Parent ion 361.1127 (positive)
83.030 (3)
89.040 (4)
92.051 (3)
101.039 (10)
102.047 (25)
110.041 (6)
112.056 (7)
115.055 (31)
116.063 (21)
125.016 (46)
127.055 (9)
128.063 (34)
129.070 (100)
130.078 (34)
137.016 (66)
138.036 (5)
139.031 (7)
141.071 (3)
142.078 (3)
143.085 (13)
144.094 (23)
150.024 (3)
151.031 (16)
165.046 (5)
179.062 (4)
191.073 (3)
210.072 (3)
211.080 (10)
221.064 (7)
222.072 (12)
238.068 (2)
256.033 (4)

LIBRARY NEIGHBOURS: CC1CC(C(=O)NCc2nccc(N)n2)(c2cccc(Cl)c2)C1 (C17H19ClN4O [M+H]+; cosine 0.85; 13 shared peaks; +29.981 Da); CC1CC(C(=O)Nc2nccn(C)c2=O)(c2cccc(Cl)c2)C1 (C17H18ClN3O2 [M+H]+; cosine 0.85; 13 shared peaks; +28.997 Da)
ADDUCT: [M+H]+
NEUTRAL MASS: 360.1041
FORMULA: C19H18ClFN2O2
GROUPS: amide, benzene ring, aryl fluoride, aryl chloride
SMILES: CC1CC(C(=O)Nc2ccc(F)c(C(N)=O)c2)(c2cccc(Cl)c2)C1
INSTRUMENT: Bruker timsTOF Pro 2
COLLISION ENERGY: 60 eV
CCS: 193.0
